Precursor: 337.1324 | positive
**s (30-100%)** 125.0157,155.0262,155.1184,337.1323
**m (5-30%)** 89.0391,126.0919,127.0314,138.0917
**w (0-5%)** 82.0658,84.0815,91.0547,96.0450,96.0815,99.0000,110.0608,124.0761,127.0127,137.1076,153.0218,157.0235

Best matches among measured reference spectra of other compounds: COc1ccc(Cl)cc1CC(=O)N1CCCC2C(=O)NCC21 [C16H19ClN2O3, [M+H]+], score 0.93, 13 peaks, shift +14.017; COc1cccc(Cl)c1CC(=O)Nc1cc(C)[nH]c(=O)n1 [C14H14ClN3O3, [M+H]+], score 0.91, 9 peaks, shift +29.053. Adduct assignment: [M+H]+. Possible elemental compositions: C14H24O7S (+2.5 ppm), C17H21ClN2O3 (+3.1 ppm), C17H21ClF4 (-5.0 ppm), C18H16N4O3 (+8.6 ppm), C10H17F5N4O3 (+9.1 ppm); 66 CHNOPSFCl formulas within 10 ppm. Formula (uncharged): C17H21ClN2O3. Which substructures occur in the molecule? amide; lactam; methoxy; benzene ring; piperidine; aryl chloride. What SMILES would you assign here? COc1ccc(Cl)cc1CC(=O)N1CCCC2C(=O)N(C)CC21. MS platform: Bruker timsTOF Pro 2. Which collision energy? 20/40/60 eV combined. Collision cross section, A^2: 180.3.
